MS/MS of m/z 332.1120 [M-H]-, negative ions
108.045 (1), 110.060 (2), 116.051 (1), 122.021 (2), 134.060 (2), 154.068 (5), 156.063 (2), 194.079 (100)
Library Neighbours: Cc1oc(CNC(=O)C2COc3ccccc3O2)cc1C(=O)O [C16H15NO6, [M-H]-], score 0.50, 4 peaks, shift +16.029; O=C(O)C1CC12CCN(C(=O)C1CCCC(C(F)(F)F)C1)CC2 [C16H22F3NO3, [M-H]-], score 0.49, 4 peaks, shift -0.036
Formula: C15H18F3NO4
Smiles: Cc1cc(CNC(=O)C2CCCC(C(F)(F)F)C2)oc1C(=O)O
Instrument: Bruker timsTOF Pro 2
Collision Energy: 60 eV
Ccs: 182.7
